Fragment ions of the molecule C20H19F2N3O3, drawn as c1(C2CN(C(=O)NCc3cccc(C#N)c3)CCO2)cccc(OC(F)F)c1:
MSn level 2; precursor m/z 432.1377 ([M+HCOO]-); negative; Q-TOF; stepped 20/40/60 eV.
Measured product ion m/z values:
intense (30-100%): 228.0846 [C11H12F2NO2-] 386.1324 [C20H18F2N3O3-] | moderate (5-30%): 121.0298 [C7H5O2-] 135.0454 [C8H7O2-] 148.0774 157.0415 185.0424 [C9H7F2O2-] 198.0738 [C10H10F2NO-] 200.0829 [C11H10N3O-] 208.0784 [C11H11FNO2-] | faint (0-5%): 172.0339 178.0873 [C10H12NO2-]
CCS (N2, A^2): 198.9
